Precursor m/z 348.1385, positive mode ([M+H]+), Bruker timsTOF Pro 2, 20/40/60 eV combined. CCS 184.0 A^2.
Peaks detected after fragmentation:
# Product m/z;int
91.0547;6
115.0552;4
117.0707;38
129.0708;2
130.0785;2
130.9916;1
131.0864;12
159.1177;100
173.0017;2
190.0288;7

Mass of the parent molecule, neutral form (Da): 347.1304
Neutral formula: C17H21N3O3S
Which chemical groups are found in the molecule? amide; benzene ring; imidazole
What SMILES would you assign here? CC(NC(=O)CS(=O)(=O)c1ncc[nH]1)c1ccc2c(c1)CCCC2
